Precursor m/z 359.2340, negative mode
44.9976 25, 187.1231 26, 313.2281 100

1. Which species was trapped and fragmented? [M+HCOO]-
2. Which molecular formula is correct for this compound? C20H30N2O
3. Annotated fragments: 313.2281 C20H29N2O-
4. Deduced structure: CCCC(CCC)C(=O)Nc1c2c(nc3c1CCC3)CCCC2
5. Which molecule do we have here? N-{1H,2H,3H,5H,6H,7H,8H-CYCLOPENTA[B]QUINOLIN-9-YL}-2-PROPYLPENTANAMIDE
6. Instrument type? Orbitrap ID-X
7. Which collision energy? stepped or merged NCE 20/60
